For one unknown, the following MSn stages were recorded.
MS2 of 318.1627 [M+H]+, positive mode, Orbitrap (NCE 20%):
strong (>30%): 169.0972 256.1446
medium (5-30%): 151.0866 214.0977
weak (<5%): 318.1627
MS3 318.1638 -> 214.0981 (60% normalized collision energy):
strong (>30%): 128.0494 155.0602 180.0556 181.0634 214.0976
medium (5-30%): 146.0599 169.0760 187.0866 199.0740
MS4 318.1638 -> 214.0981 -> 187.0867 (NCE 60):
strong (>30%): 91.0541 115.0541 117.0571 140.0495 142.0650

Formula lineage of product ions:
C17H24N3OS+ -(C5H12S)-> C12H12N3O+ -(CHN)-> C11H11N2O+
Q: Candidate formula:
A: C17H23N3OS
Q: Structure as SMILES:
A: CCSCc1cccc(NC(=O)c2cc(C(C)C)n(C)n2)c1
